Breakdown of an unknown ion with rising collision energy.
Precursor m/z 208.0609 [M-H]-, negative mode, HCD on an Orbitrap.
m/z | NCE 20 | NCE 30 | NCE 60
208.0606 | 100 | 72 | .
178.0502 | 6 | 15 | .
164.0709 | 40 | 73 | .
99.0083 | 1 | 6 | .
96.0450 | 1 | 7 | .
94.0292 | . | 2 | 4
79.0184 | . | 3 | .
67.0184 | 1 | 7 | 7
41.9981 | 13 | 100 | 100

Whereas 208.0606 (C10H10NO4-) is the most intense fragment under gentle conditions, 41.9981 (CNO-) prevails under harsh ones.
1. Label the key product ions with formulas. 178.0502 C9H8NO3-; 164.0709 C9H10NO2-; 41.9981 CNO-
2. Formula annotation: C10H11NO4
3. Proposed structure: O=C(O)C1CC(=O)N(Cc2ccco2)C1
